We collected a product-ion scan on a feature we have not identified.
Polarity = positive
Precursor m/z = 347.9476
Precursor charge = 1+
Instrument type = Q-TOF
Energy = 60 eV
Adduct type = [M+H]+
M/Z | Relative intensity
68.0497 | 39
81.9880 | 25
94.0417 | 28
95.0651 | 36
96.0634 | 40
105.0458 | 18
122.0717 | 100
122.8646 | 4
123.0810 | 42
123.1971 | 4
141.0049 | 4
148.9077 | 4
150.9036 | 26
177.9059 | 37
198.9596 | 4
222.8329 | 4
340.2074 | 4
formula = C10H10BrN3O2S2
smiles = O=S(=O)(c1sccc1Br)N1CCCc2n[nH]cc21
